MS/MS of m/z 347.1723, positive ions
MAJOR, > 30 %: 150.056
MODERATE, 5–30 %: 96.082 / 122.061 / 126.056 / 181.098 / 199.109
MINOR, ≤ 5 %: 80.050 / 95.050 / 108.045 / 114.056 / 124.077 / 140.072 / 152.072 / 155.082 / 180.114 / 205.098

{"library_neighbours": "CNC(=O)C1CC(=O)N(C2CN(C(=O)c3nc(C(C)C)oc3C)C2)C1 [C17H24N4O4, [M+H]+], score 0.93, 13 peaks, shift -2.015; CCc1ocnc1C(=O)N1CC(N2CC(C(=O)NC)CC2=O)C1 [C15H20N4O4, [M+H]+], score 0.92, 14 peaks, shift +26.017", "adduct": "[M+H]+", "formula": "C17H22N4O4", "precursor_ion": "C17H23N4O4+", "fragments": "181.098 C9H13N2O2+; 150.056 C8H8NO2+; 126.056 C6H8NO2+", "smiles": "CNC(=O)C1CC(=O)N(C2CN(C(=O)c3nc(C4CC4)oc3C)C2)C1", "instrument": "Bruker timsTOF Pro 2", "collision_energy": "40 eV", "ccs": "179.0"}
